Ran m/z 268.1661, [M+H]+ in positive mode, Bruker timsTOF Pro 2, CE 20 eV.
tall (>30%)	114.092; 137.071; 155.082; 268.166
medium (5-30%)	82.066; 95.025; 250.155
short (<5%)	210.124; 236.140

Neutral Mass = 267.1583
Precursor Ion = C13H22N3O3+
Fragments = 250.155 C13H20N3O2+; 137.071 C7H9N2O+; 114.092 C6H12NO+; 95.025 C4H3N2O+; 82.066 C5H8N+
Neutral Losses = H2O (water) to 250.155
Formula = C13H21N3O3
Rdbe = 5
Groups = amide, alcohol, methoxy, pyrrolidine, imidazole
Smiles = C(C)(C)n1cnc(C(=O)N2CC(OC)CC2CO)c1
Name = [(2S,4R)-4-methoxy-1-[1-(propan-2-yl)-1H-imidazole-4-carbonyl]pyrrolidin-2-yl]methanol
